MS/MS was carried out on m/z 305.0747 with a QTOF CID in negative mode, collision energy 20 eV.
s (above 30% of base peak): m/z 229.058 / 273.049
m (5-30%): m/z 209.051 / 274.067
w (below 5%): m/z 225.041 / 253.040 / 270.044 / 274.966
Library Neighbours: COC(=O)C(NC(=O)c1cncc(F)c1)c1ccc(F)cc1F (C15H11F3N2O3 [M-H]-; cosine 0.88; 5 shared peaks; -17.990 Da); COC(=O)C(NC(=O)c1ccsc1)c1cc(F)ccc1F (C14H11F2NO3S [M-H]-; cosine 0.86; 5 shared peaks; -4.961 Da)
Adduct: [M-H]-
Formula: C15H12F2N2O3
Precursor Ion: C15H11F2N2O3-
Neutral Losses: CH4O (methanol) to 273.049
Smiles: COC(=O)C(NC(=O)c1ccncc1)c1cc(F)ccc1F
Name: methyl 2-(2,5-difluorophenyl)-2-[(pyridin-4-yl)formamido]acetate
